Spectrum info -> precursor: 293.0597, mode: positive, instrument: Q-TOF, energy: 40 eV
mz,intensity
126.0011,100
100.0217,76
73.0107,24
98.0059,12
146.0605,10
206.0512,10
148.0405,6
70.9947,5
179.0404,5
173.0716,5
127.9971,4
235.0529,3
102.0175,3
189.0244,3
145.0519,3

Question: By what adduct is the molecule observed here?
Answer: [M+H]+
Question: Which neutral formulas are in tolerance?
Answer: C8H15F3N2O2S2 (-1.0 ppm), C13H10ClFN4O (-1.0 ppm), C13H12N2O4S (+2.2 ppm), C12H15F2O2PS (+8.8 ppm); 63 CHNOPSFCl formulas within 10 ppm
Question: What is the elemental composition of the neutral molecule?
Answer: C13H12N2O4S
Question: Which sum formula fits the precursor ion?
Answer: C13H13N2O4S+
Question: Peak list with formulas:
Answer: 126.0011 C5H4NOS+; 100.0217 C4H6NS+; 98.0059 C4H4NS+
Question: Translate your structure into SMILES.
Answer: Cc1ncsc1C(=O)Nc1cccc(OCC(=O)O)c1
